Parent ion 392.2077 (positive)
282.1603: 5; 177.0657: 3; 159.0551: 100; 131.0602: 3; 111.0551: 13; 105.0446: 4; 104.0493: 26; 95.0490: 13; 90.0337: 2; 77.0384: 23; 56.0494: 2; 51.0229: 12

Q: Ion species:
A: [M+H]+
Q: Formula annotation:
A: C22H25N5O2
Q: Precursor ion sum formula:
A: C22H26N5O2+
Q: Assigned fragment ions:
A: 159.0551 C9H7N2O+; 95.0490 C6H7O+; 77.0384 C6H5+
Q: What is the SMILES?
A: n1cc(C)cnc1OCC12CCCC1CN(C(=O)c1nn(C)c3ccccc13)C2
Q: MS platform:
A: Orbitrap ID-X, MSn scans merged into one pseudo-MS2
Q: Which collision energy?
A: stepped or merged NCE 20/30/40/60
